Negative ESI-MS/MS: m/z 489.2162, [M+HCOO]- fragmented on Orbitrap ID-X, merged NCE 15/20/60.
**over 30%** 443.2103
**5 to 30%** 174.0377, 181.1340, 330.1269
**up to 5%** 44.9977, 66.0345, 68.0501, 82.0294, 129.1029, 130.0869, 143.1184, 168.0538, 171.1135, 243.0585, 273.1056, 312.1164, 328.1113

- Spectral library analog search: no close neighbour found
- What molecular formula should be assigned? C23H32N4O3S
- Give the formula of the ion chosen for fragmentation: C24H33N4O5S-
- Assign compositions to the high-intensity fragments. 443.2103 C23H31N4O3S-; 330.1269 C17H20N3O2S-; 181.1340 C10H17N2O-; 174.0377 C10H8NS-; 129.1029 C6H13N2O-
- Functional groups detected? amide, alcohol, primary amine, benzene ring, pyrrolidine, thiazole
- Deduced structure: Cc1ncsc1-c1ccc(C(C)NC(=O)C2CC(O)CN2C(=O)C(N)C(C)(C)C)cc1
- Which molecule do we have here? E3 ligase Ligand 1A
